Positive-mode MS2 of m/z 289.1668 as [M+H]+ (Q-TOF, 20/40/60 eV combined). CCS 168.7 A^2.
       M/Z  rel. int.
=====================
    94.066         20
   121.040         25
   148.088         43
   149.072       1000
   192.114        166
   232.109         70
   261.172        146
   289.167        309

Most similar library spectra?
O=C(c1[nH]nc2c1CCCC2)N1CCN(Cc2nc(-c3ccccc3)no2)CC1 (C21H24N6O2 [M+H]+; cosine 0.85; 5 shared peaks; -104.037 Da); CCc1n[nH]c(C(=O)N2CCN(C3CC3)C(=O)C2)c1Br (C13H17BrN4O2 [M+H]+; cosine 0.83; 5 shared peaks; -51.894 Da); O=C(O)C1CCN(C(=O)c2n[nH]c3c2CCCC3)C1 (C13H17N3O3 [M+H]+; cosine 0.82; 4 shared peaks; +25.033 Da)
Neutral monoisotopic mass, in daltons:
288.1586
Suggest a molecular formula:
C15H20N4O2
Annotated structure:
O=C(c1[nH]nc2c1CCCC2)N1CCN(C2CC2)C(=O)C1
